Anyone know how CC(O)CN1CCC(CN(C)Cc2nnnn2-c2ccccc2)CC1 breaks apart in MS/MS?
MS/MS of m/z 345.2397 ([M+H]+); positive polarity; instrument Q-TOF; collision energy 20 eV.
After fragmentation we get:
strong (>30%): 154.1233 [C9H16NO+] 345.2403 [C18H29N6O+] 156.1389 [C9H18NO+]
medium (5-30%): 199.1815 [C11H23N2O+]
Collision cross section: 182.0
